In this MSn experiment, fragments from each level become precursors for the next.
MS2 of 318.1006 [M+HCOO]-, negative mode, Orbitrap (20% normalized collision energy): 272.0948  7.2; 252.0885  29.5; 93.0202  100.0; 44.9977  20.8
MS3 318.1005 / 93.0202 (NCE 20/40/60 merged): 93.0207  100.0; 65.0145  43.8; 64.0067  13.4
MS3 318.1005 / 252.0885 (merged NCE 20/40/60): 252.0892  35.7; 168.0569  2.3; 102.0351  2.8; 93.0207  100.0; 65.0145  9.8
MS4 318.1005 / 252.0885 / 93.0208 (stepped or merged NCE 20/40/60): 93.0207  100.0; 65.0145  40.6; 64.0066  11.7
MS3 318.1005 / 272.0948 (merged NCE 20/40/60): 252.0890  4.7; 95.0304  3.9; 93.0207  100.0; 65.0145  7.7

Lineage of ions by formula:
C14H13FN5O3-, minus C11H12FNO3 gives C3HN4-
C14H13FN5O3-, minus CH3FO2 gives C13H10N5O-, minus C10H9NO gives C3HN4-
C14H13FN5O3-, minus CH2O2 gives C13H11FN5O-
{"formula": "C13H12FN5O", "smiles": "CN(Cc1ccccc1F)C(=O)Cn1cnc(C#N)n1"}
